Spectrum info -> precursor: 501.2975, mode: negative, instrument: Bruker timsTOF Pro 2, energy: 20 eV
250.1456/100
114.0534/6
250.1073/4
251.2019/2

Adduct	[2M-H]-
Formula	C14H21NO3
Fragments	250.1456 C14H20NO3-
Groups	carboxylic acid; amide; pyrrolidine
Name	1-[2-(4-methylcyclohexylidene)acetyl]pyrrolidine-3-carboxylic acid
Smiles	CC1CCC(=CC(=O)N2CCC(C(=O)O)C2)CC1
